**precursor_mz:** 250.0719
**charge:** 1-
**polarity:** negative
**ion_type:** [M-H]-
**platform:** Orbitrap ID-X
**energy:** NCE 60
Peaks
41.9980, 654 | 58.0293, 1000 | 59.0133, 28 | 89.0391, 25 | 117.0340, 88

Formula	C12H13NO5
Precursor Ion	C12H12NO5-
Fragments	117.0340 C8H5O-, 58.0293 C2H4NO-, 41.9980 CNO-
Smiles	CC(=O)NC(CC(=O)O)c1ccc2c(c1)OCO2
